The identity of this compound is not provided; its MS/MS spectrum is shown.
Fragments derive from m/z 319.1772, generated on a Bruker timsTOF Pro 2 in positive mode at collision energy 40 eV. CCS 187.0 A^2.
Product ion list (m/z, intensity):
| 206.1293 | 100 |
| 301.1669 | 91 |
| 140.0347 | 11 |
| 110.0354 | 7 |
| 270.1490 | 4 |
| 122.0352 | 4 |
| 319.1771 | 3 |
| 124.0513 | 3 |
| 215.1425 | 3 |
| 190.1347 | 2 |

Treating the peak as [M+H]+ leaves a neutral of 319.1772 - 1.0073 = 318.1699 Da.
How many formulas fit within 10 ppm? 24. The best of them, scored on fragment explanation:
C16H22N4O3 +2.3 ppm, 100%
C14H27N2O4P -2.9 ppm, 100%
C15H27ClN2O3 -3.4 ppm, 94%
C10H23N8O2P +5.5 ppm, 100%
C9H19FN10O2 +7.2 ppm, 100%
Parsimony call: C16H22N4O3 (+2.3 ppm, RDBE 8) beats C14H27N2O4P, which covers the fragments equally but needs more heteroatom kinds.
Key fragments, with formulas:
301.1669 C16H21N4O2+, loss of water (H2O)
270.1490 C15H18N4O+, loss of CH5O2
206.1293 C11H16N3O+, loss of C5H7NO2
140.0347 C6H6NO3+, loss of C10H17N3
110.0354 C4H4N3O+, loss of C12H19NO2
Confirmed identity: N-[3-(cyclohexylmethyl)-1H-pyrazol-5-yl]-5-(methoxymethyl)-1,2-oxazole-3-carboxamide, C16H22N4O3, COCc1cc(C(=O)Nc2cc(CC3CCCCC3)n[nH]2)no1
